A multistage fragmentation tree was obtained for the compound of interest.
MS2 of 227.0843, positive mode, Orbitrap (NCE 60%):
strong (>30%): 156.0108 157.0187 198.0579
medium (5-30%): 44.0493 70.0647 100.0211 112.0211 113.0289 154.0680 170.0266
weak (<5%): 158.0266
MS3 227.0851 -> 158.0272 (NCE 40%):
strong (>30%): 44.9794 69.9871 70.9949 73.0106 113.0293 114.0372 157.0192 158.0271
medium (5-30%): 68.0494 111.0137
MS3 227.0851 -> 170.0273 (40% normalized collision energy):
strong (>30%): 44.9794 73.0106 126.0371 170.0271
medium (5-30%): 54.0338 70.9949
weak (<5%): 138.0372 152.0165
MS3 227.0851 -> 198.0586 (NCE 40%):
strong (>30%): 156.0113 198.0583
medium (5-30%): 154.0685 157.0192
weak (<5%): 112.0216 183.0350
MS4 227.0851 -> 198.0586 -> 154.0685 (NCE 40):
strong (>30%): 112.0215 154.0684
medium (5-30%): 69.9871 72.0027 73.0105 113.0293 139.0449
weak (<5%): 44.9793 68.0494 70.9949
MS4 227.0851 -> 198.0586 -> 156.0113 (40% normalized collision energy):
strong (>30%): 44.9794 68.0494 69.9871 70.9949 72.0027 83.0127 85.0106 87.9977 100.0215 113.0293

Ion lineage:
C10H15N2O2S+ -(C4H7N)-> C6H8NO2S+
C10H15N2O2S+ -(C3H7N)-> C7H8NO2S+
C10H15N2O2S+ -(CH3N)-> C9H12NO2S+ -(CO2)-> C8H12NS+
C10H15N2O2S+ -(CH3N)-> C9H12NO2S+ -(C3H6)-> C6H6NO2S+
1. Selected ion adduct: [M+H]+
2. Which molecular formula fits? C10H14N2O2S
3. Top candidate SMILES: C1(c2nc(C)c(C(=O)O)s2)CCCNC1
